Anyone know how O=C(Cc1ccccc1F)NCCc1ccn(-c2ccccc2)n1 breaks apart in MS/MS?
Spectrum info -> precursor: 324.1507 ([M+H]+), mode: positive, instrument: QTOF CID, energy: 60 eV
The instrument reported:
171.0923 / 38;
156.0686 / 6;
144.0810 / 15;
143.0734 / 8;
130.0655 / 13;
128.0534 / 9;
127.0547 / 9;
119.0630 / 6;
118.0654 / 15;
117.0700 / 7;
117.0578 / 16;
109.0452 / 100;
104.0497 / 10;
91.0545 / 32;
83.0293 / 13;
77.0390 / 21
